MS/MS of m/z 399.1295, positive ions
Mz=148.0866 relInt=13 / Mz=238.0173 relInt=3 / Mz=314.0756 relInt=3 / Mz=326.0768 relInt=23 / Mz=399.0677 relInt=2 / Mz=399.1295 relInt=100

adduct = [M+H]+
candidate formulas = C17H20F2N4O3S (-0.5 ppm), C14H24ClF5N2OS (+1.1 ppm), C13H23ClF4N2O5 (-2.4 ppm); 86 CHNOPSFCl formulas within 5 ppm
formula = C17H20F2N4O3S
fragments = 326.0768 C14H14F2N3O2S+, 148.0866 C8H10N3+
name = N-{[5-(2,4-DIFLUOROBENZENESULFONYL)-3-METHYL-3H,4H,5H,6H,7H-IMIDAZO[4,5-C]PYRIDIN-2-YL]METHYL}PROPANAMIDE
smiles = CCC(=O)NCc1nc2c(n1C)CN(S(=O)(=O)c1ccc(F)cc1F)CC2
instrument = Orbitrap ID-X
collision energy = 20% (normalized)
